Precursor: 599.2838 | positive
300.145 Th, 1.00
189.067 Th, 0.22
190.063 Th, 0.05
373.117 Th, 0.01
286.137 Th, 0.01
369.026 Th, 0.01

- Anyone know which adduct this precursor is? [2M+H]+
- Molecular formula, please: C15H17N5O2
- Proposed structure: OCc1nc2cc(C(=O)N(C)Cc3cc[nH]n3)ccc2n1C
- MS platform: Bruker timsTOF Pro 2
- Energy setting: stepped 20/40/60 eV
- CCS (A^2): 285.0
